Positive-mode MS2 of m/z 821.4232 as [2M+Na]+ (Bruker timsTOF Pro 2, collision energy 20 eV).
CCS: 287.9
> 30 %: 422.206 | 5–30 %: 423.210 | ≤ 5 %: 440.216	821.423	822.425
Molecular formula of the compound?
C22H29N3O4
MS2 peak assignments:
422.206 C22H29N3NaO4+
